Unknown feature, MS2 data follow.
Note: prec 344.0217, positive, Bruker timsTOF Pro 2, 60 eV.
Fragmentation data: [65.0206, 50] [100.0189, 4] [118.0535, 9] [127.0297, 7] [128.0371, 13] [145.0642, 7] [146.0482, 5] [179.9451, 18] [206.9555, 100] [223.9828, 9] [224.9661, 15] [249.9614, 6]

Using [M+H]+, the arithmetic 344.0217 - 1.0073 gives 343.0144 Da for M.
Elemental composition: C13H12BrF2N3O, +3.6 ppm, RDBE 8.
Assign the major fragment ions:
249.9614 C9H5BrN3O+, loss of C4H8F2
206.9555 C8H4BrN2+, loss of C5H9F2NO
128.0371 C8H4N2+, loss of C5H9BrF2NO
100.0189 C4H3FNO+, loss of C9H10BrFN2
Substructure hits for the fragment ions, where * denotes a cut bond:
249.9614 *C(=O)Nc1ccc2cc(Br)cnc2n1
206.9555 *c1ccc2cc(Br)cnc2n1
128.0371 *c1cnc2nc(*)ccc2c1
Confirmed: CC(C)(C(=O)Nc1ccc2cc(Br)cnc2n1)C(F)F (C13H12BrF2N3O).
